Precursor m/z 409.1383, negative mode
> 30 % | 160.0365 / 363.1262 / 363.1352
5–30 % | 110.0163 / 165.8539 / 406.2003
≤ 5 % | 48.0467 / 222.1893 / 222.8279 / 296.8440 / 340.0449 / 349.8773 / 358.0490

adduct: [M+HCOO]-
formula: C19H19F3N2O2
precursor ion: C20H20F3N2O4-
fragments: 363.1352 C19H18F3N2O2-; 160.0365 C7H5F3N-
neutral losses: CH2O2 (formic acid from the adduct) to 363.1352
groups: amide; benzene ring; trifluoromethyl
smiles: CC(=O)NC(CC(=O)Nc1ccc(C(F)(F)F)cc1)c1ccc(C)cc1
instrument: Bruker timsTOF Pro 2
collision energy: 20/40/60 eV combined
ccs: 279.5
